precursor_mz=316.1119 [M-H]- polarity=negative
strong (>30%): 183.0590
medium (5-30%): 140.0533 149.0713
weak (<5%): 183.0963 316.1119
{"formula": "C16H19N3O2S", "fragments": "183.0590 C8H11N2OS-; 149.0713 C8H9N2O-; 140.0533 C7H10NS-", "smiles": "CCc1c(C)sc(NC(=O)Nc2ccc(C)cc2)c1C(N)=O", "instrument": "Orbitrap ID-X", "collision_energy": "15% (normalized)"}
